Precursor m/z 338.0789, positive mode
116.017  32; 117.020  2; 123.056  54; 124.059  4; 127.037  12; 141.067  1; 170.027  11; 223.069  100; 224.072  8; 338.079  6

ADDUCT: [M+H]+
FORMULA: C12H14F3N3O3S
FRAGMENTS: 223.069 C8H10F3N2O2+, 123.056 C6H7N2O+, 116.017 C4H6NOS+
SMILES: Cc1csc(=O)n1CCc1nc(C(C)OCC(F)(F)F)no1
NAME: 4-methyl-3-(2-{3-[1-(2,2,2-trifluoroethoxy)ethyl]-1,2,4-oxadiazol-5-yl}ethyl)-2,3-dihydro-1,3-thiazol-2-one
INSTRUMENT: Bruker timsTOF Pro 2
COLLISION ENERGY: 20 eV
CCS: 165.2
